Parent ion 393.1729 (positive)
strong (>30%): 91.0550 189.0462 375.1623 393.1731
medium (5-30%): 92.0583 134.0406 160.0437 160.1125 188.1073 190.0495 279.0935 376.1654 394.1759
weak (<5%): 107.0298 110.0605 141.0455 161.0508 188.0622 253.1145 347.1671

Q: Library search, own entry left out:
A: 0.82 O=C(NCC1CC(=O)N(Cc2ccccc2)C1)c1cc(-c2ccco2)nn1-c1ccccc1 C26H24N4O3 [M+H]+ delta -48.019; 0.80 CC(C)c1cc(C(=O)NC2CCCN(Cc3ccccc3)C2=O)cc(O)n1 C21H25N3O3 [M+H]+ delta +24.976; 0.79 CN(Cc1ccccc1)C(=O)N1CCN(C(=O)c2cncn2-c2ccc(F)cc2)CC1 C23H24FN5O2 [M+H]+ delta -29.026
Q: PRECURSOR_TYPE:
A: [M+H]+
Q: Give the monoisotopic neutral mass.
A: 392.1649
Q: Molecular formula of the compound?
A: C22H21FN4O2
Q: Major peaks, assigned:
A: 375.1623 C22H20FN4O+, 189.0462 C10H6FN2O+, 188.1073 C12H14NO+, 160.1125 C11H14N+, 160.0437 C9H5FN2+
Q: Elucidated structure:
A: O=C(NC1CCCN(Cc2ccccc2)C1=O)c1ccn(-c2ccccc2F)n1
Q: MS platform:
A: Bruker timsTOF Pro 2
Q: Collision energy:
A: 20/40/60 eV combined
Q: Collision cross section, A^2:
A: 199.1
